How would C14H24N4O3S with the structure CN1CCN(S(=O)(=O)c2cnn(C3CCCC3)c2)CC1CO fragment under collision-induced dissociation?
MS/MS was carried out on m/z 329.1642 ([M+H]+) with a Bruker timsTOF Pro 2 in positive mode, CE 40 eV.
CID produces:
70.0660 (8, C4H8N+), 82.0661 (5, C5H8N+), 83.0612 (4, C4H7N2+), 84.0693 (4, C4H8N2+), 96.0693 (3, C5H8N2+), 96.0813 (4, C6H10N+), 97.0767 (2, C5H9N2+), 99.0925 (100, C5H11N2+), 111.0926 (15, C6H11N2+), 112.0998 (11, C6H12N2+), 129.1028 (3, C6H13N2O+), 130.9917 (49, C3H3N2O2S+), 133.0073 (5, C3H5N2O2S+), 174.0341 (3), 193.0639 (3, C6H13N2O3S+), 199.0540 (72, C8H11N2O2S+), 242.0969 (23, C10H16N3O2S+), 243.0942 (4), 268.1133 (3, C12H18N3O2S+), 311.1545 (16, C14H23N4O2S+)
